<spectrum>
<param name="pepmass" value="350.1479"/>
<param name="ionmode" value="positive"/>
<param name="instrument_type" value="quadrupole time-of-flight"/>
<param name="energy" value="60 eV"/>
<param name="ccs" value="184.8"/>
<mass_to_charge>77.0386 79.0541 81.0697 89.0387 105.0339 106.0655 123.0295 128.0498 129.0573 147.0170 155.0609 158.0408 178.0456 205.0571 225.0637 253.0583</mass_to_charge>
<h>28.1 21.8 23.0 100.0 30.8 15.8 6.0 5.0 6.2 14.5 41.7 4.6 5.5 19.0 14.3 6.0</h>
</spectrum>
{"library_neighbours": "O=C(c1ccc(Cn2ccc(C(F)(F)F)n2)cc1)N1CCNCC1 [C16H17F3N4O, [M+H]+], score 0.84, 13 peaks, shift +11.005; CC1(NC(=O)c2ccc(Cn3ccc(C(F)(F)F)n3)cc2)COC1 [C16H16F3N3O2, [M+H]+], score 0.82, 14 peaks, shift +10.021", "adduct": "[M+H]+", "formula": "C18H18F3N3O", "fragments": "205.0571 C11H7F2N2+, 155.0609 C10H7N2+, 106.0655 C7H8N+, 105.0339 C7H5O+, 89.0387 C7H5+, 81.0697 C6H9+, 79.0541 C6H7+, 77.0386 C6H5+", "diagnostic_ions": "105.0339 = benzoyl, 77.0386 = phenyl", "smiles": "C12CN(C(=O)c3ccc(Cn4ccc(C(F)(F)F)n4)cc3)C(C)(C1)C2"}
